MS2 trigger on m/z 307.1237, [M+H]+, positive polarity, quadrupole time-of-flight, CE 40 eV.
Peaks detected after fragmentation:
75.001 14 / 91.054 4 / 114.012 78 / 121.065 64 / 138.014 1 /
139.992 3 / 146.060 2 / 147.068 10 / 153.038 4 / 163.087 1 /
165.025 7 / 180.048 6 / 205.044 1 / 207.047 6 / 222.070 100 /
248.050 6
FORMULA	C14H18N4O2S
NAME	1-{5-[(3-methoxyphenyl)methyl]-1,3,4-thiadiazol-2-yl}-3-(propan-2-yl)urea
SMILES	COc1cccc(Cc2nnc(NC(=O)NC(C)C)s2)c1
